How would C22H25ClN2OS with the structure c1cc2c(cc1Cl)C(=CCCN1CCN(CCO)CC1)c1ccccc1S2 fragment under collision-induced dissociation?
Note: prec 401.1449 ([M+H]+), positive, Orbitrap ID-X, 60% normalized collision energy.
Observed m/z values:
97.0759:756[C5H9N2+] 100.0756:504[C5H10NO+] 139.1229:346[C8H15N2+] 221.0420:884[C15H9S+] 231.0029:999[C13H8ClS+] 235.0575:528[C16H11S+] 236.0654:311[C16H12S+] 238.0543:288[C16H11Cl+]
